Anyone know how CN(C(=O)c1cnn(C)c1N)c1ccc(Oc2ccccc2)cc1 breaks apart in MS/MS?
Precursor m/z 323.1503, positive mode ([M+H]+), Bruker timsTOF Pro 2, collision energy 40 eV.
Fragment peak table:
S, >30%:
124.0508 [C5H6N3O+] 198.0918 [C13H12NO+]
M, 5-30%:
185.0841 [C10H9N4+] 200.1076 [C13H14NO+] 211.0632 [C11H7N4O+]
W, <5%:
97.0401 105.0577 [C7H7N+] 107.0735 [C7H9N+]
Ion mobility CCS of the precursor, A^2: 183.2
